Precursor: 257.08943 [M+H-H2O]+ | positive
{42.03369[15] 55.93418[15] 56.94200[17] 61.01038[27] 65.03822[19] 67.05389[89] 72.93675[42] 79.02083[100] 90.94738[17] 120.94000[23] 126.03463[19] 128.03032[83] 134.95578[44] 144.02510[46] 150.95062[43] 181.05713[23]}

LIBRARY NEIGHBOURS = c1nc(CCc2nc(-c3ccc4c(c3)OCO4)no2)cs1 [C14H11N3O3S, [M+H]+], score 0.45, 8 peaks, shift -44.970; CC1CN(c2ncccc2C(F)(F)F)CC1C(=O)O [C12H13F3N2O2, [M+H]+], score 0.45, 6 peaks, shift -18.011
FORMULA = C12H13F3N2O2
SMILES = O=C(O)C1CCCN(c2ncccc2C(F)(F)F)C1
INSTRUMENT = Orbitrap ID-X
COLLISION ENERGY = NCE 60
